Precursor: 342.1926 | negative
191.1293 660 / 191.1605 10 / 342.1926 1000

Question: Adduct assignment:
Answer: [M-H]-
Question: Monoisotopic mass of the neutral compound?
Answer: 343.2008
Question: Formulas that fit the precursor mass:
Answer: C13H26ClN9 (-0.3 ppm), C13H25F4N5O (+1.0 ppm), C18H33NOS2 (-1.4 ppm), C18H25N5O2 (-2.8 ppm); 15 CHNOPSFCl formulas within 5 ppm
Question: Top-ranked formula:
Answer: C18H25N5O2
Question: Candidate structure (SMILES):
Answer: Cc1noc(C)c1CCC(=O)N1CCC(c2nc(C3CC3)n[nH]2)CC1
Question: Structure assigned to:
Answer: 1-[4-(5-CYCLOPROPYL-4H-1,2,4-TRIAZOL-3-YL)PIPERIDIN-1-YL]-3-(3,5-DIMETHYL-1,2-OXAZOL-4-YL)PROPAN-1-ONE
Question: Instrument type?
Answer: Orbitrap ID-X
Question: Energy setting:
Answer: NCE 20
